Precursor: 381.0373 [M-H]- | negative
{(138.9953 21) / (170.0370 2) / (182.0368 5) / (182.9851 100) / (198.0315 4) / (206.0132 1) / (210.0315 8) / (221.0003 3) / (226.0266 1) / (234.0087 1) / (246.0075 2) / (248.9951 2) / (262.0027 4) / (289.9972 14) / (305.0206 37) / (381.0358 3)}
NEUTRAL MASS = 382.0455
CANDIDATE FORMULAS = C18H14Cl2F2N2O (-1.4 ppm), C15H17ClF2O5S (-2.0 ppm), C15H18F3O2PS2 (+2.1 ppm), C17H15ClO8 (-2.5 ppm); 105 CHNOPSFCl formulas within 5 ppm
FORMULA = C17H15ClO8
CLASS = Diphenylethers
GROUPS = carboxylic acid; ester; phenol; methoxy; benzene ring; aryl chloride
NAME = Isodihydromaldoxin
SMILES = c1c(O)cc(C(=O)OC)c(Oc2cc(C)c(Cl)c(O)c2C(=O)O)c1OC
INSTRUMENT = Orbitrap ID-X
COLLISION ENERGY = stepped or merged NCE 15/20/60
